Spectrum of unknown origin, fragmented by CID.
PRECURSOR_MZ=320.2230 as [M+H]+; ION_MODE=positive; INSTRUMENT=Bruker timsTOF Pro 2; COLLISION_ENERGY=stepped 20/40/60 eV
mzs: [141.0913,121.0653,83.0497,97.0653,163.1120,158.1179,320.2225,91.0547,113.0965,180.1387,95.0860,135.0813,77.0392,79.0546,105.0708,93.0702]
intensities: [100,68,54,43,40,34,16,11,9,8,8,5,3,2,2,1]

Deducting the [M+H]+ adduct from the precursor gives 320.2230 - 1.0073 = 319.2157 Da.
Tolerance 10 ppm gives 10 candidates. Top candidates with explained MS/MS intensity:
C16H30FNO4 -0.5 ppm, 64%
C19H29NO3 +3.1 ppm, 98%
C13H30N5O2P +6.3 ppm, 72%
C12H26FN7O2 +7.9 ppm, 67%
Fragment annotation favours C19H29NO3, with a +3.1 ppm error and RDBE of 6.
Assign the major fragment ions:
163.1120 C11H15O+, loss of C8H15NO2
158.1179 C8H16NO2+, loss of C11H14O
141.0913 C8H13O2+, loss of C11H17NO
121.0653 C8H9O+, loss of C11H21NO2
97.0653 C6H9O+, loss of C13H21NO2
91.0547 C7H7+, loss of C12H23NO3; benzyl/tropylium
83.0497 C5H7O+, loss of C14H23NO2
Cleaved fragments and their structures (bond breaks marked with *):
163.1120 *C(C)(C)Cc1cccc(OC)c1
158.1179 *NC(=O)C(C)C1CCOCC1
141.0913 *C(=O)C(C)C1CCOCC1
121.0653 *Cc1cccc(OC)c1
Annotated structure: N-[1-(3-methoxyphenyl)-2-methylpropan-2-yl]-2-(oxan-4-yl)propanamide (C19H29NO3), O(C)c1cccc(CC(C)(C)NC(=O)C(C)C2CCOCC2)c1
